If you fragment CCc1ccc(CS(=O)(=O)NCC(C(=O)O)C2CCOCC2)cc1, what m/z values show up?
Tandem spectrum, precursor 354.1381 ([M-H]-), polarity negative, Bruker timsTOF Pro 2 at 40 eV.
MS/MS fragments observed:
78.972 69
143.071 8
172.098 52
198.060 100
CCS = 184.8
